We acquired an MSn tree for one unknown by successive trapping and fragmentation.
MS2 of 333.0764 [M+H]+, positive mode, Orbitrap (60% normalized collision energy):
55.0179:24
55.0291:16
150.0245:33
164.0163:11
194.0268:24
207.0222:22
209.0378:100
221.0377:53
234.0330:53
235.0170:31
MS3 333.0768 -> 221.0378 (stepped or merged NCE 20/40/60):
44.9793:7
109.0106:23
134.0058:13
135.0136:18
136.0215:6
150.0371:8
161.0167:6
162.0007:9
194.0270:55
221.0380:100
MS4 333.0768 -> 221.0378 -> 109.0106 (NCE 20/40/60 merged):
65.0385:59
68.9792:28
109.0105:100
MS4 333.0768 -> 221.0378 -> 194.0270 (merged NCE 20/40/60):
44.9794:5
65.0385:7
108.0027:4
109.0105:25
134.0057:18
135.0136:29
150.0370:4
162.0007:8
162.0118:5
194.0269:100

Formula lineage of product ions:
C13H13N6O3S+ -(C3H4N4O)-> C10H9N2O2S+ -(CHN)-> C9H8NO2S+
Suggest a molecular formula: C13H12N6O3S
Best-matching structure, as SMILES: c1cc(C(=O)OC)cc2sc(NC(=O)CCn3cnnn3)nc12
